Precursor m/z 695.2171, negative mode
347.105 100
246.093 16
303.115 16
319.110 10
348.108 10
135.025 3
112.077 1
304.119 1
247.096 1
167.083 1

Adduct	[2M-H]-
Formula	C17H17FN2O5
Groups	carboxylic acid; amide; benzene ring; piperidine; furan; aryl fluoride
Smiles	CNC(=O)C1CCC(C(=O)O)N(C(=O)c2coc3ccc(F)cc23)C1
Instrument	Bruker timsTOF Pro 2
Collision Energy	20/40/60 eV combined
Ccs	258.8
